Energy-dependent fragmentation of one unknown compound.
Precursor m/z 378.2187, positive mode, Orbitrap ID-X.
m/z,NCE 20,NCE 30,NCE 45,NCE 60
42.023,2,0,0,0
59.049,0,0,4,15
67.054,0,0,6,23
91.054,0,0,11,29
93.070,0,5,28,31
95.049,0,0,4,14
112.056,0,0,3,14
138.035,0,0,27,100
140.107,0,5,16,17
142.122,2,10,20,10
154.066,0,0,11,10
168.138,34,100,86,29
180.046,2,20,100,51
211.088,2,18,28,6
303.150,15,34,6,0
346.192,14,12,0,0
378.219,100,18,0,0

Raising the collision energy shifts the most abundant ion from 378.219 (C20H29FN3O3+) to 138.035 (C7H5FNO+).
Precursor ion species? [M+H]+. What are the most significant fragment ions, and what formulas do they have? 346.192 C19H25FN3O2+; 303.150 C17H20FN2O2+; 211.088 C10H12FN2O2+; 180.046 C9H7FNO2+; 168.138 C10H18NO+; 154.066 C8H9FNO+; 142.122 C8H16NO+; 140.107 C8H14NO+. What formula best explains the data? C20H28FN3O3. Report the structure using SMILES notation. COCCN1C2CCC1CC(N(C)C(=O)c1ccc(NC(C)=O)c(F)c1)C2.
